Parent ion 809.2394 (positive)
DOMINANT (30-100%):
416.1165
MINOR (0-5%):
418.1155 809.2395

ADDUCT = [2M+Na]+
FORMULA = C19H23NO6S
RDBE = 9
INSTRUMENT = Bruker timsTOF Pro 2
COLLISION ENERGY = 20 eV
CCS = 268.9
